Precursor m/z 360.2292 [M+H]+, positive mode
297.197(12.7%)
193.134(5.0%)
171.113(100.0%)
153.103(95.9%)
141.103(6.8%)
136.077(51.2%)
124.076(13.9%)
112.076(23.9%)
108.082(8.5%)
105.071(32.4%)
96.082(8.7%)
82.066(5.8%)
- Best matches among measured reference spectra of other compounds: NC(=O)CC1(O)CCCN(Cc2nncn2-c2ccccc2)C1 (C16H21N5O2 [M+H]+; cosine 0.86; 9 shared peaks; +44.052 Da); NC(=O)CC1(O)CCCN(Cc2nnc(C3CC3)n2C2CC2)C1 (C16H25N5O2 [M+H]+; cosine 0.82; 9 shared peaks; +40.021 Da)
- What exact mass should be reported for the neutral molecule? 359.2209
- Formulas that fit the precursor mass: C20H29N3O3 (+2.9 ppm), C10H27F2N9O3 (+4.0 ppm), C15H30ClN7O (+5.3 ppm), C14H30N7O2P (+5.7 ppm); 27 CHNOPSFCl formulas within 10 ppm
- Provide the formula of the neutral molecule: C20H29N3O3
- What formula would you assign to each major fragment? 171.113 C8H15N2O2+; 153.103 C8H13N2O+; 136.077 C8H10NO+; 112.076 C6H10NO+; 105.071 C8H9+
- Predicted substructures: amide, alcohol, tertiary amine, benzene ring, piperidine
- Identify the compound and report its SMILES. Cc1ccc(CN(C(=O)CN2CCCC(O)(CC(N)=O)C2)C2CC2)cc1
- Compound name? 2-[3-(carbamoylmethyl)-3-hydroxypiperidin-1-yl]-N-cyclopropyl-N-[(4-methylphenyl)methyl]acetamide
- Which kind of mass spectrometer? Bruker timsTOF Pro 2
- CE: 40 eV
- CCS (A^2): 191.8
